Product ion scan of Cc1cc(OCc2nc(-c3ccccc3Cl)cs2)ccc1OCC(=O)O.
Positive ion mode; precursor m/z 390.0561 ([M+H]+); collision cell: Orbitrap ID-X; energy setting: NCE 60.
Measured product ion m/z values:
134.0186	135
167.9797	999
168.9875	26
174.0375	206	C10H8NS+
207.9986	75	C10H7ClNS+
209.0064	584
